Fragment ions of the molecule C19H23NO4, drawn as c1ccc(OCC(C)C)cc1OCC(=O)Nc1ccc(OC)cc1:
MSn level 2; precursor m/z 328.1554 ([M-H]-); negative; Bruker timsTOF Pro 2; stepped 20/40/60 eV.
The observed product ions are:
108.023 83 C6H4O2-
134.025 9 C7H4NO2-
165.093 100 C10H13O2-
198.056 20
255.127 51 C16H17NO2-
270.150 81 C17H20NO2-
313.131 9 C18H19NO4-
328.156 45 C19H22NO4-
